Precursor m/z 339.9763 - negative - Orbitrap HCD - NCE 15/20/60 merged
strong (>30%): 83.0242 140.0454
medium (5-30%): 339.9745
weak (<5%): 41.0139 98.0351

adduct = [M-H]-
formula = C12H12BrN3O2S
smiles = CC(=O)NC1=NN(C(C)=O)C(c2ccc(Br)cc2)S1
